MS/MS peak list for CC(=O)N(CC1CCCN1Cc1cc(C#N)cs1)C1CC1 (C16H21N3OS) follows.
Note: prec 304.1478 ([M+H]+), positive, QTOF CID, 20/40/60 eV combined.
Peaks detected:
70.065  2 C4H8N+,
82.065  2 C5H8N+,
84.080  35 C5H10N+,
94.065  2 C6H8N+,
110.096  3 C7H12N+,
113.084  6 C6H11NO+,
122.006  26 C6H4NS+,
123.104  5 C8H13N+,
126.092  100 C7H12NO+,
182.141  9 C10H18N2O+,
304.148  19 C16H22N3OS+
Ion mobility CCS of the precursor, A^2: 170.4
